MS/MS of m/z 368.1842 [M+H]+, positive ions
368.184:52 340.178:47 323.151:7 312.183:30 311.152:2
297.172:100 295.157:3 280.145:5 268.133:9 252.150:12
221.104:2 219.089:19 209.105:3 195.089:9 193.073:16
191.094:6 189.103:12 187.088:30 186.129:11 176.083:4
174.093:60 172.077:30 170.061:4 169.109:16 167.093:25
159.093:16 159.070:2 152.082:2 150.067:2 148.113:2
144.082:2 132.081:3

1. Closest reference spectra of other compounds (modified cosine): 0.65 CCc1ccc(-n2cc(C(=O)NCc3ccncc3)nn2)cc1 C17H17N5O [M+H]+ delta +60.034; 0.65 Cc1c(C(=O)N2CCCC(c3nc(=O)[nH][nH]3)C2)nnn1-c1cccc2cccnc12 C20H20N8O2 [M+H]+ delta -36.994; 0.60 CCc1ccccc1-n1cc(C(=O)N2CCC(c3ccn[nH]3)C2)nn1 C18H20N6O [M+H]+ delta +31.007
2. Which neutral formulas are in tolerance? C14H29N3O6S (-2.1 ppm), C18H21N7O2 (+3.4 ppm), C14H26F5NO4 (-3.5 ppm), C10H25N9O4S (+5.2 ppm), C19H26FNO5 (-7.0 ppm); 53 CHNOPSFCl formulas within 10 ppm
3. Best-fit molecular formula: C18H21N7O2
4. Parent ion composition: C18H22N7O2+
5. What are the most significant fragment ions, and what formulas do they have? 195.089 C8H11N4O2+; 193.073 C8H9N4O2+; 169.109 C7H13N4O+; 167.093 C7H11N4O+
6. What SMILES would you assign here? CCc1ccccc1-n1cc(C(=O)N2CCCC(c3nc(=O)[nH][nH]3)C2)nn1
7. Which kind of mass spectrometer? Bruker timsTOF Pro 2
8. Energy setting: 20 eV
9. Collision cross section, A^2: 192.6
